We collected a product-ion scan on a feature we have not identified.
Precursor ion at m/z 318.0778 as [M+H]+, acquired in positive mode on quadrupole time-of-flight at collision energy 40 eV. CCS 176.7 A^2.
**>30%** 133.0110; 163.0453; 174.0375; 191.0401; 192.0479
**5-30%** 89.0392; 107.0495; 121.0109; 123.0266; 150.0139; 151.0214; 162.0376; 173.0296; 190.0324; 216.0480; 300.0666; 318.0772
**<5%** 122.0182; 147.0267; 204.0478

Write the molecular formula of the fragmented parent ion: C14H15F3NO2S+. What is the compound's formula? C14H14F3NO2S. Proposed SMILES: Cc1nc(-c2ccc(OCC(O)CC(F)(F)F)cc2)cs1.
